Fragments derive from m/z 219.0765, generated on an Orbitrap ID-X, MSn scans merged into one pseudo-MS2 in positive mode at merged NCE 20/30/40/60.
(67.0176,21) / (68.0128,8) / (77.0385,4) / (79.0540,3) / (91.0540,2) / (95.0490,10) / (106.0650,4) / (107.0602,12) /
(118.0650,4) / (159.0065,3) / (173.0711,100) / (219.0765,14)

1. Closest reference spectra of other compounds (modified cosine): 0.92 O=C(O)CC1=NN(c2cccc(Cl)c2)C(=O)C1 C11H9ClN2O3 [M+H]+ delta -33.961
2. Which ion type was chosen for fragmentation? [M+H]+
3. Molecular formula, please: C11H10N2O3
4. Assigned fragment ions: 173.0711 C10H9N2O+; 106.0650 C7H8N+; 77.0385 C6H5+; 68.0128 C3H2NO+; 67.0176 C4H3O+
5. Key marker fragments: 77.0385 = phenyl
6. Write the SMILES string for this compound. O=C(O)CC1=NN(c2ccccc2)C(=O)C1
